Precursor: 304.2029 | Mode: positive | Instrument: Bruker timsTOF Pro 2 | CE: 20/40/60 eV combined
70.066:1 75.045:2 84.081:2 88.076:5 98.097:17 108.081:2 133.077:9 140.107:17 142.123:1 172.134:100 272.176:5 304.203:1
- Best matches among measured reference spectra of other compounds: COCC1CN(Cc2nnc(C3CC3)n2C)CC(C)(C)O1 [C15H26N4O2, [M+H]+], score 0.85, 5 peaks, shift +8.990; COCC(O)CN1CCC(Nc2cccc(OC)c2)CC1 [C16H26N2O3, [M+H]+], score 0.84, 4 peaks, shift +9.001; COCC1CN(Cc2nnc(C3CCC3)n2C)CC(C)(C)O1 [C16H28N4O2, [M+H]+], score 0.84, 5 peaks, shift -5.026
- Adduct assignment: [M+H]+
- Which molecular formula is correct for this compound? C17H25N3O2
- State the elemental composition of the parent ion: C17H26N3O2+
- Major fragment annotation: 272.176 C16H22N3O+; 172.134 C9H18NO2+; 140.107 C8H14NO+; 133.077 C8H9N2+; 98.097 C6H12N+; 88.076 C4H10NO+
- SMILES: COC(CN1CCCCC1c1nc2ccccc2n1C)OC
